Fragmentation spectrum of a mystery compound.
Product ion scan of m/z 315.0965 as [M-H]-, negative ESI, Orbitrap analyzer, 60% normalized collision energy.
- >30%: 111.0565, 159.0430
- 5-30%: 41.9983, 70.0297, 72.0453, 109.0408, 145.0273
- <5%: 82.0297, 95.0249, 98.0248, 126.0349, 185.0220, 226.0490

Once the [M-H]- adduct is accounted for, M = 315.0965 + 1.0073 = 316.1038 Da.
Elemental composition C14H15F3N2O3 (+0.9 ppm, RDBE 7), picked from 32 formulas within 5 ppm.
Peak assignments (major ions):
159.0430 C8H6F3-, loss of C6H8N2O3
145.0273 C7H4F3-, loss of C7H10N2O3
111.0565 C5H7N2O-, loss of C9H7F3O2
109.0408 C5H5N2O-, loss of C9H9F3O2
72.0453 C3H6NO-, loss of C11H8F3NO2
70.0297 C3H4NO-, loss of C11H10F3NO2
41.9983 CNO-, loss of C13H14F3NO2; cyanate
Our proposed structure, O=C(O)CC1C(=O)NCCN1Cc1cccc(C(F)(F)F)c1, matches the formula C14H15F3N2O3.
